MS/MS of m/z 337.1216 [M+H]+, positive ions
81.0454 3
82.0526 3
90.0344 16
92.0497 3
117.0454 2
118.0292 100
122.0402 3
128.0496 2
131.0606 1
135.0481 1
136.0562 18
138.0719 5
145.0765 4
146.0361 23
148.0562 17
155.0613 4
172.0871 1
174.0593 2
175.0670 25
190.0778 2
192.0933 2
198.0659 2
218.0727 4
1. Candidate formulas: C11H18ClF5N4 (+0.9 ppm), C17H13FN6O (+2.5 ppm), C11H20F4N2O3S (+3.7 ppm); 77 CHNOPSFCl formulas within 10 ppm
2. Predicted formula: C17H13FN6O
3. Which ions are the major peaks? 218.0727 C11H9FN3O+; 175.0670 C10H8FN2+; 146.0361 C7H4N3O+; 82.0526 C4H6N2+
4. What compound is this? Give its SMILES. Cc1c(NC(=O)c2ccc3[nH]nnc3c2)cnn1-c1ccccc1F
5. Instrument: Bruker timsTOF Pro 2
6. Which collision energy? 40 eV
7. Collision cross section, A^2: 186.1
